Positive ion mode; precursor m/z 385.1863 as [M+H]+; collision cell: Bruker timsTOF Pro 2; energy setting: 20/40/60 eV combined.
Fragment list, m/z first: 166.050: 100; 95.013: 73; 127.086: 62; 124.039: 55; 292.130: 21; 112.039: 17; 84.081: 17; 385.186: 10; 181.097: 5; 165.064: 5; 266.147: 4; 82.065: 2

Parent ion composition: C20H25N4O4+
Determine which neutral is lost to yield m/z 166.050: C12H17N3O
Formula: C20H24N4O4
Index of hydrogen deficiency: 11
Best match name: 4-{3-[(furan-2-yl)formamido]propanamido}-N-phenylpiperidine-1-carboxamide
Write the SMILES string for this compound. O=C(CCNC(=O)c1ccco1)NC1CCN(C(=O)Nc2ccccc2)CC1
